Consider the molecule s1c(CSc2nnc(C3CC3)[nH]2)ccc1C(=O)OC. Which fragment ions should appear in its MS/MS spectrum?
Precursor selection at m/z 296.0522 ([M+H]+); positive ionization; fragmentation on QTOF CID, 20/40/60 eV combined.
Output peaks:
Strong (> 30 %) at m/z 127.022 [C6H7OS+],155.017 [C7H7O2S+].
Medium (5–30 %) at m/z 97.011 [C5H5S+],111.998 [C3H2N3S+],154.044 [C6H8N3S+],157.014.
Weak (≤ 5 %) at m/z 65.039,84.003 [C4H4S+],96.003 [C5H4S+],99.026 [C5H7S+],129.017,296.053 [C12H14N3O2S2+].
Ion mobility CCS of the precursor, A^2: 163.6
